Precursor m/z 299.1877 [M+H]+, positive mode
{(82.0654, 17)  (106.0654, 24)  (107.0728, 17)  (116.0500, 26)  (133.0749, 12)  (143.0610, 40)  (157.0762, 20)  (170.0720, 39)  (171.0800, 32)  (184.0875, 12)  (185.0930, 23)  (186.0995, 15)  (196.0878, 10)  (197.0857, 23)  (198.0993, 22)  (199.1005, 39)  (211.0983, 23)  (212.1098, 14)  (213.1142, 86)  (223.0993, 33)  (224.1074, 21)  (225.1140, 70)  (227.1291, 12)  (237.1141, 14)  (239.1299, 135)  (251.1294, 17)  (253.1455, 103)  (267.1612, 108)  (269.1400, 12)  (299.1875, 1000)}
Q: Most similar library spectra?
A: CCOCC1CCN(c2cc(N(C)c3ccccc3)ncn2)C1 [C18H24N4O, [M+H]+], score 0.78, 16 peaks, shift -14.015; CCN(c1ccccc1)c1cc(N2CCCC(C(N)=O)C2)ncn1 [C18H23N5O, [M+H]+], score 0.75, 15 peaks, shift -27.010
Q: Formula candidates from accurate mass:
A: C15H27N2O2P (-2.0 ppm), C17H22N4O (+3.6 ppm), C13H27FO6 (+4.2 ppm), C17H30S2 (+5.1 ppm); 16 CHNOPSFCl formulas within 10 ppm
Q: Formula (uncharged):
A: C17H22N4O
Q: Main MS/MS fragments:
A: 267.1612 C16H19N4+, 253.1455 C15H17N4+, 239.1299 C14H15N4+, 225.1140 C13H13N4+, 213.1142 C12H13N4+
Q: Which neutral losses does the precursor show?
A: CH4O (methanol) to 267.1612
Q: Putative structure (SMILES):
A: COC1CCCN(c2cc(N(C)c3ccccc3)ncn2)C1
Q: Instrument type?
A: Bruker timsTOF Pro 2
Q: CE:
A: stepped 20/40/60 eV
Q: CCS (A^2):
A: 173.5
